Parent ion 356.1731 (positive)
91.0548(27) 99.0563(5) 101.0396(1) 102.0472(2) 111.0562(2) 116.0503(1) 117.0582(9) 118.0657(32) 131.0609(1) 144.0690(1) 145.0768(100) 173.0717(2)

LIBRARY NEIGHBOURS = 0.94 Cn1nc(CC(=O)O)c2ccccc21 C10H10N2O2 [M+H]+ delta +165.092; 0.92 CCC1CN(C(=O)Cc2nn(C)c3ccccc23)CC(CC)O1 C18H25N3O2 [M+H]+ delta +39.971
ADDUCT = [M+H]+
NEUTRAL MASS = 355.1644
FORMULA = C18H21N5O3
PRECURSOR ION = C18H22N5O3+
FRAGMENTS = 145.0768 C9H9N2+, 99.0563 C4H7N2O+
SMILES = Cn1cc(OC2COCC2NC(=O)Cc2nn(C)c3ccccc23)cn1
INSTRUMENT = Bruker timsTOF Pro 2
COLLISION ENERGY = 60 eV
CCS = 179.9
